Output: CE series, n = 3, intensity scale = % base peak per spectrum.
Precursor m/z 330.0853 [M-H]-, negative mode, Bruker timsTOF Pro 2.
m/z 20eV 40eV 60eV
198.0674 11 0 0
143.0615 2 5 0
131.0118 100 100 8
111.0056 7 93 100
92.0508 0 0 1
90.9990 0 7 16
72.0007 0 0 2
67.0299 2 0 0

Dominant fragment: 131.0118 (C6H2F3-) at low energy, 111.0056 (C6HF2-) at high energy.
What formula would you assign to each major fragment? 198.0674 C11H8N3O-, 131.0118 C6H2F3-, 111.0056 C6HF2-, 90.9990 C6F-. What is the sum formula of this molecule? C17H12F3N3O. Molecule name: 2,4,6-trifluoro-N-{[2-(1H-imidazol-1-yl)phenyl]methyl}benzamide. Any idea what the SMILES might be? c1(CNC(=O)c2c(F)cc(F)cc2F)ccccc1-n1ccnc1.
